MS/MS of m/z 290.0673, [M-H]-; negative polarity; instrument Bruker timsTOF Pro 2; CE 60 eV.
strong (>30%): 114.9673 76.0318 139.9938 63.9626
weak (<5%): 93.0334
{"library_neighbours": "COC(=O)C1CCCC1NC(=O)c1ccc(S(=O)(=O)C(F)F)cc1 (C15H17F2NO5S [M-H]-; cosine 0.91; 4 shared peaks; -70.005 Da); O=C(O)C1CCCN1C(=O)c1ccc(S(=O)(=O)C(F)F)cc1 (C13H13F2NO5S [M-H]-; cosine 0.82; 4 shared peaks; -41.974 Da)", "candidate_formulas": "C10H9F4N5O (+0.9 ppm), C12H15F2NO3S (+1.7 ppm), C8H15F2NO8 (-6.9 ppm), C18H13NOS (+9.6 ppm); 41 CHNOPSFCl formulas within 10 ppm", "formula": "C12H15F2NO3S", "smiles": "CC(C)(C)NC(=O)c1ccc(S(=O)(=O)C(F)F)cc1", "name": "N-tert-butyl-4-difluoromethanesulfonylbenzamide"}
